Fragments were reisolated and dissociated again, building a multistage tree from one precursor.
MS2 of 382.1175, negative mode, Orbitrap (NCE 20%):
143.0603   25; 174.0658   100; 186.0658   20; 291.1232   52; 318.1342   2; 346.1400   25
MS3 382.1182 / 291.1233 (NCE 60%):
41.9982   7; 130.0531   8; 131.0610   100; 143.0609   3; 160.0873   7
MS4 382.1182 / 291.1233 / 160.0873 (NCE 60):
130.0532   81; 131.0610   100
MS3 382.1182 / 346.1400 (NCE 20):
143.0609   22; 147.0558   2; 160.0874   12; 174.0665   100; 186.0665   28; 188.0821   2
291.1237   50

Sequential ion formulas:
C18H17ClN7O-, minus ClH gives C18H16N7O-
Q: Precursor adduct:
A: [M+Cl]-
Q: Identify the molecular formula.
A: C18H17N7O
Q: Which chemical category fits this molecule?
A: Phenylacetamides
Q: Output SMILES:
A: O=C(NCCc1nc2ccccc2[nH]1)C(c1ccccc1)n1cnnn1
